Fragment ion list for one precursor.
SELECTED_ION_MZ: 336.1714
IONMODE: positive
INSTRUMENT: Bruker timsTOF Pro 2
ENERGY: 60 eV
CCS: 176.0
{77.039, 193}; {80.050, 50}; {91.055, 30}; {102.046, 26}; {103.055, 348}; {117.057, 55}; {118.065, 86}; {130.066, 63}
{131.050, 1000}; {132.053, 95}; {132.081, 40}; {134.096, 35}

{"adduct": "[M+H]+", "formula": "C20H21N3O2", "groups": "lactam, secondary amine, benzene ring, pyridine, furan", "smiles": "CN1C(=O)CC(CNCc2coc3ccccc23)C1c1cccnc1"}
